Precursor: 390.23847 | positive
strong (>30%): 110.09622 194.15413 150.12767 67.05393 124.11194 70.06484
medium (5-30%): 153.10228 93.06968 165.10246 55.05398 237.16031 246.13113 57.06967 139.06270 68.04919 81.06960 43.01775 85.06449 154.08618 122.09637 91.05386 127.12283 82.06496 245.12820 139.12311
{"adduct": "[M+H]+", "formula": "C21H31N3O4", "fragments": "194.15413 C12H20NO+, 150.12767 C10H16N+, 124.11194 C8H14N+, 110.09622 C7H12N+, 67.05393 C5H7+", "diagnostic_ions": "70.06484 = pyrrolinium (proline/pyrrolidine immonium); 57.06967 = butyl cation", "smiles": "COc1cccc(NC(=O)NC2CC3CCC(C2)N3C2CCOCC2)c1OC", "name": "1-(2,3-Dimethoxyphenyl)-3-[8-(oxan-4-yl)-8-azabicyclo[3.2.1]octan-3-yl]urea", "instrument": "Orbitrap ID-X", "collision_energy": "NCE 60"}
